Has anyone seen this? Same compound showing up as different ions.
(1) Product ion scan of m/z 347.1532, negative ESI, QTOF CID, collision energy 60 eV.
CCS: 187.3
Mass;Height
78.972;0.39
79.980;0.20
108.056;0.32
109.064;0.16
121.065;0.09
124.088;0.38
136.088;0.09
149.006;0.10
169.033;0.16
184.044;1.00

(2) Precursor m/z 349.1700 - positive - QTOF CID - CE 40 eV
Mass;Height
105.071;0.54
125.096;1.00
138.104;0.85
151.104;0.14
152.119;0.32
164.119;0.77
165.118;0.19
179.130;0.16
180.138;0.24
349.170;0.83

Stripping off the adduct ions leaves 348.1605 from 347.1532 as [M-H]-; 348.1627 from 349.1700 as [M+H]+.
Candidate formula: C17H24N4O2S. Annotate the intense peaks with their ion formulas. from the [M-H]- precursor, 184.044 C8H10NO2S-; 124.088 C6H10N3-; 108.056 C5H6N3-; 79.980 H2NO2S-; 78.972 HNO2S-. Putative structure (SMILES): CCc1ccccc1S(=O)(=O)NC1CCc2nc(C(C)C)nn2C1.
